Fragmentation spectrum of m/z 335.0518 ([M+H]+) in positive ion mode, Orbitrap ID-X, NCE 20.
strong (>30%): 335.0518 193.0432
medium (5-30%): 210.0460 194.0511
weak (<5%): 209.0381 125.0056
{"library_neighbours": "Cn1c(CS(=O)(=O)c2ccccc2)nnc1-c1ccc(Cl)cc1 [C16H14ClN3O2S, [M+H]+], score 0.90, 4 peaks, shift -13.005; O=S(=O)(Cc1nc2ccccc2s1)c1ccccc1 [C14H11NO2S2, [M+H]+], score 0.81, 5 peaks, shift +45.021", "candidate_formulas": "C15H14N2O3S2 (-0.2 ppm), C11H18F3O2PS2 (+2.2 ppm), C10H15ClN6OS2 (+2.4 ppm), C16H15O4PS (+5.0 ppm); 55 CHNOPSFCl formulas within 5 ppm", "formula": "C15H14N2O3S2", "fragments": "194.0511 C9H10N2OS+, 193.0432 C9H9N2OS+", "groups": "sulfone, benzene ring, thiophene, pyrimidine", "smiles": "Cc1sc2nc(CS(=O)(=O)c3ccccc3)[nH]c(=O)c2c1C", "name": "5,6-dimethyl-2-[(phenylsulfonyl)methyl]thieno[2,3-d]pyrimidin-4(3H)-one"}
